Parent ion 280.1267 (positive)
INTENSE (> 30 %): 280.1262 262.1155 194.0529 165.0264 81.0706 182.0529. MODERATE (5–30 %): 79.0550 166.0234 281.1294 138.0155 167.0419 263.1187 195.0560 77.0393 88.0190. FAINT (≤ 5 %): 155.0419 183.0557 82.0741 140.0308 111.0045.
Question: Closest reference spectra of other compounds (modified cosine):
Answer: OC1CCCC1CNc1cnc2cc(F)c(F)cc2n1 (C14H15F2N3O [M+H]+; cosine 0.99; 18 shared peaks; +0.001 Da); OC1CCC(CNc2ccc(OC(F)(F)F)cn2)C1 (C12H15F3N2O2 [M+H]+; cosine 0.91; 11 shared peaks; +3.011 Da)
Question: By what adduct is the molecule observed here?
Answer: [M+H]+
Question: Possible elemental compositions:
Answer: C11H16F3N3O2 (-0.1 ppm), C13H20ClF2NO (-2.6 ppm), C14H15F2N3O (+4.0 ppm), C11H19F2N3OS (-8.1 ppm), C7H12F3N9 (+9.5 ppm); 19 CHNOPSFCl formulas within 10 ppm
Question: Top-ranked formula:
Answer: C14H15F2N3O
Question: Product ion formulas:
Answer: 262.1155 C14H14F2N3+, 194.0529 C9H6F2N3+, 182.0529 C8H6F2N3+, 165.0264 C8H3F2N2+, 81.0706 C6H9+
Question: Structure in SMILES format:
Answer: OC1CCC(CNc2cnc3cc(F)c(F)cc3n2)C1
Question: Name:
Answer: 3-{[(6,7-difluoroquinoxalin-2-yl)amino]methyl}cyclopentan-1-ol
Question: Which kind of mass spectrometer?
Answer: Bruker timsTOF Pro 2
Question: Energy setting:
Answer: stepped 20/40/60 eV
